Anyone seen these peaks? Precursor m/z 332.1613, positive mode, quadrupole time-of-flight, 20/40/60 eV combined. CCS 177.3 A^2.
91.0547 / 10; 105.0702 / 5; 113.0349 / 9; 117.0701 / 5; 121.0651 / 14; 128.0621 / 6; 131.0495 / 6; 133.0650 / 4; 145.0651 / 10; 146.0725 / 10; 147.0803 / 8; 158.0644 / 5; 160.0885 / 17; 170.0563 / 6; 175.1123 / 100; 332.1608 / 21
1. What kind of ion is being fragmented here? [M+H]+
2. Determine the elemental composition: C17H21N3O4
3. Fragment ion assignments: 175.1123 C12H15O+, 145.0651 C10H9O+, 121.0651 C8H9O+
4. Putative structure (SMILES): c1ccc(OC)cc1C1CC(C)CN1C(=O)Cn1nc(C)oc1=O
5. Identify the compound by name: 3-{2-[2-(3-methoxyphenyl)-4-methylpyrrolidin-1-yl]-2-oxoethyl}-5-methyl-2,3-dihydro-1,3,4-oxadiazol-2-one
